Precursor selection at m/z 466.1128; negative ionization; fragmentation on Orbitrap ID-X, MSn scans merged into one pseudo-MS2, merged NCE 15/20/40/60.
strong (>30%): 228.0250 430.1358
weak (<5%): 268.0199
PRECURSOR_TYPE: [M+Cl]-. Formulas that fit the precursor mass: C20H19F6N3O (+0.4 ppm), C21H15F2N9 (+3.6 ppm), C18H19F2N9S (-4.2 ppm); 96 CHNOPSFCl formulas within 5 ppm. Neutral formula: C20H19F6N3O. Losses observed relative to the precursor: ClH (hydrogen chloride) to 430.1358. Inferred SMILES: C(F)(F)(F)c1cc(NC(=O)CN2CCN(c3ccccc3)CC2)cc(C(F)(F)F)c1.
